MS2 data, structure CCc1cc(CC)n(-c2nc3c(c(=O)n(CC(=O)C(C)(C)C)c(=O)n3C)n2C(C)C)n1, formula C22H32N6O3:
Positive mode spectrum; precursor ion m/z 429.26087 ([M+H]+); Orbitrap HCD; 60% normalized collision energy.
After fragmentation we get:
79.05379 : 21 [C6H7+]; 81.06950 : 33 [C6H9+]; 83.02355 : 44; 125.10679 : 27 [C7H13N2+]; 137.10692 : 43; 153.10175 : 100; 164.11791 : 65; 218.13965 : 31; 228.12395 : 100; 244.11867 : 22; 289.14047 : 63 [C13H17N6O2+]; 301.14056 : 82 [C14H17N6O2+]
